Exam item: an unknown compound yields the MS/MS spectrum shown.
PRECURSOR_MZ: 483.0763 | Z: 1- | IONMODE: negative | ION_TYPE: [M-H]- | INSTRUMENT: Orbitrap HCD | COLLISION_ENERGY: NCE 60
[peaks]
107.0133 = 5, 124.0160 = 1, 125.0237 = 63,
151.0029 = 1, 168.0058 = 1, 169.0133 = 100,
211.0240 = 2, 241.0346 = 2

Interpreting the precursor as [M-H]- gives M = 483.0763 + 1.0073, i.e. 484.0836 Da.
Entry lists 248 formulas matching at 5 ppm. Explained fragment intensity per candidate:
C17H20N6O7S2 +0.2 ppm, 100%
C19H23F3O7S2 -0.3 ppm, 100%
C21H21FO10S -0.8 ppm, 100%
C17H12N10O8 -0.8 ppm, 100%
C20H20O14 -3.6 ppm, 100%
Tie-break: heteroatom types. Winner C20H20O14 (-3.6 ppm, RDBE 11); runner-up C17H12N10O8 needs more element kinds.
Breaking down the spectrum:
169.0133 C7H5O5-, loss of C13H14O9; gallate
125.0237 C6H5O3-, loss of C14H14O11
107.0133 C6H3O2-, loss of C14H16O12
Identified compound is Hamamelitannin; C20H20O14; O=C(OCC1OC(O)C(O)(COC(=O)c2cc(O)c(O)c(O)c2)C1O)c1cc(O)c(O)c(O)c1
Which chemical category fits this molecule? Benzenoids > Benzene and substituted derivatives
